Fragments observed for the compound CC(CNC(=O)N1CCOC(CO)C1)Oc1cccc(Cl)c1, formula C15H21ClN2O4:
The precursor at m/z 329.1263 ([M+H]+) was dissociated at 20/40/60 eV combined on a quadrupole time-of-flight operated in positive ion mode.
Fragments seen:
strong (>30%): 118.087 201.124 329.126 144.066
medium (5-30%): 100.076 186.069 70.030
weak (<5%): 114.056 88.039 74.060 88.076
CCS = 177.0
